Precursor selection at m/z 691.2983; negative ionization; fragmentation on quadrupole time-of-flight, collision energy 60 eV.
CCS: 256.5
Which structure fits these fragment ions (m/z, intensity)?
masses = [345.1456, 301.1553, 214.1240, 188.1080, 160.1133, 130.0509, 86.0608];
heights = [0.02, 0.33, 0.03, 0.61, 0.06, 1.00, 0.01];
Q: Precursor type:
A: [2M-H]-
Q: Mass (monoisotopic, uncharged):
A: 346.1529
Q: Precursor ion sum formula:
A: C36H43N4O10-
Q: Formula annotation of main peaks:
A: 301.1553 C17H21N2O3-, 188.1080 C12H14NO-, 160.1133 C11H14N-, 130.0509 C5H8NO3-
Q: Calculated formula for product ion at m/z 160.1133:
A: C11H14N-
Q: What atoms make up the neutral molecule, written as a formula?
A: C18H22N2O5
Q: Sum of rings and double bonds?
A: 9
Q: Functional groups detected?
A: carboxylic acid; amide; lactam; benzene ring; morpholine
Q: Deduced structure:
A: Cc1ccc(N2CCC(C(=O)N3CCOCC3C(=O)O)C2=O)cc1C
